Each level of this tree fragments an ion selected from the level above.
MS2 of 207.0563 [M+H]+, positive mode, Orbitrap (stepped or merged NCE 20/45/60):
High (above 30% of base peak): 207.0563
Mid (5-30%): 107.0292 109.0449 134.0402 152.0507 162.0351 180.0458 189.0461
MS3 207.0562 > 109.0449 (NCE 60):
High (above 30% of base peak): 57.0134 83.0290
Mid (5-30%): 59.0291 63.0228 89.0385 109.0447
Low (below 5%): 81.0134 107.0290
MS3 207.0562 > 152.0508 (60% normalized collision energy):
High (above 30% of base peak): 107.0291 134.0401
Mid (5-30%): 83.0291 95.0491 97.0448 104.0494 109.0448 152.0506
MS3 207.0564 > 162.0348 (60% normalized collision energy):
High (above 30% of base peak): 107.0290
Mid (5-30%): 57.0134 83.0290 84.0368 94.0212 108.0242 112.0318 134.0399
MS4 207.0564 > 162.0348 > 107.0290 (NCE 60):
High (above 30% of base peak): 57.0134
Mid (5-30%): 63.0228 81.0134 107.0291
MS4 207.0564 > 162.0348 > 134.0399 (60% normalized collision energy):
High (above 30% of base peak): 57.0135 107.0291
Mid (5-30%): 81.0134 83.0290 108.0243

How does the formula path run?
C10H8FN2O2+ -(C2HNO)-> C8H7FNO+
C10H8FN2O2+ -(CH3NO)-> C9H5FNO+ -(C2HNO)-> C7H4F+
C10H8FN2O2+ -(CH3NO)-> C9H5FNO+ -(CO)-> C8H5FN+
Q: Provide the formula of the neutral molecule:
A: C10H7FN2O2
Q: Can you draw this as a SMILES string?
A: O=C(O)c1cc(F)ccc1-n1ccnc1
